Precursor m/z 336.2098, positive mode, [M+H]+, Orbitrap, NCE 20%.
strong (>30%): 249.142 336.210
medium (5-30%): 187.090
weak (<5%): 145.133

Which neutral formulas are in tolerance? C15H27F2N3O3 (+1.4 ppm), C18H29N3OS (-1.8 ppm), C11H26FN9S (+2.8 ppm), C18H26FN3O2 (+4.8 ppm); 9 CHNOPSFCl formulas within 5 ppm
Formula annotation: C18H29N3OS
Title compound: 1-(4-butylphenyl)-3-[3-(morpholin-4-yl)propyl]thiourea
Please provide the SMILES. CCCCc1ccc(NC(=S)NCCCN2CCOCC2)cc1
